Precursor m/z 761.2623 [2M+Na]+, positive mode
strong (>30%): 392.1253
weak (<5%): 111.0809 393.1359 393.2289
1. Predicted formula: C16H23N3O5S
2. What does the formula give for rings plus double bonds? 7
3. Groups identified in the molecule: amide, phenol, tertiary amine, sulfonamide, benzene ring, morpholine, pyrrolidine
4. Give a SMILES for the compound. CN1CCOC(C(=O)Nc2cc(S(=O)(=O)N3CCCC3)ccc2O)C1
5. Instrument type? Bruker timsTOF Pro 2
6. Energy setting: 40 eV
7. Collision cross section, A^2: 267.2
